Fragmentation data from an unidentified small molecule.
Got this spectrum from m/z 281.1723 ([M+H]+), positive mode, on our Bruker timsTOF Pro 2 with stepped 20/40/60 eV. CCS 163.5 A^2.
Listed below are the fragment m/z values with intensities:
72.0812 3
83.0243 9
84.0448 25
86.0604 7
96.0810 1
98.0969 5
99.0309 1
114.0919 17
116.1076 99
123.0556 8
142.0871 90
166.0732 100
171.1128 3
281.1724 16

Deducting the [M+H]+ adduct from the precursor gives 281.1723 - 1.0073 = 280.1650 Da.
How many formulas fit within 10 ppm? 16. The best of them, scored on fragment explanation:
C12H20N6O2 +0.9 ppm, 100%
C12H28N2OS2 +2.6 ppm, 63%
C9H21FN6O3 -3.2 ppm, 95%
C7H21ClN10 +3.9 ppm, 72%
C10H25N4O3P -5.0 ppm, 95%
Since C12H20N6O2 explains more fragment intensity than any rival, it was chosen (+0.9 ppm, RDBE 6).
Key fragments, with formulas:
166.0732 C6H8N5O+, loss of C6H13NO
142.0871 C7H12NO2+, loss of C5H9N5
123.0556 C6H7N2O+, loss of C6H14N4O
116.1076 C6H14NO+, loss of C6H7N5O
114.0919 C6H12NO+, loss of C6H9N5O
98.0969 C6H12N+, loss of C6H9N5O2
86.0604 C4H8NO+, loss of C8H13N5O
84.0448 C4H6NO+, loss of C8H15N5O
83.0243 C3H3N2O+, loss of C9H18N4O
Likely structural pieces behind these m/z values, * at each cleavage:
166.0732 *C(=O)NCc1nnnn1C1CC1
142.0871 *C(=O)N1CCCOC(C)C1
116.1076 *N1CCCOC(C)C1
114.0919 *N1CCCOC(C)C1
Identified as N-[(1-cyclopropyl-1H-1,2,3,4-tetrazol-5-yl)methyl]-2-methyl-1,4-oxazepane-4-carboxamide (C12H20N6O2); SMILES: CC1CN(C(=O)NCc2nnnn2C2CC2)CCCO1
